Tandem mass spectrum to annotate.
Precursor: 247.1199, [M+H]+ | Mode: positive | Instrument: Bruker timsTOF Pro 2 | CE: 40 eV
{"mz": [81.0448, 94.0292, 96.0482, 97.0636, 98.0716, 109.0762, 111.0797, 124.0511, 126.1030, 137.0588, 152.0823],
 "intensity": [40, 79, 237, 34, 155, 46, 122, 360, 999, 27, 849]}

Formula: C12H14N4O2
Smiles: CCc1cc(NC(=O)c2ncccc2O)n(C)n1
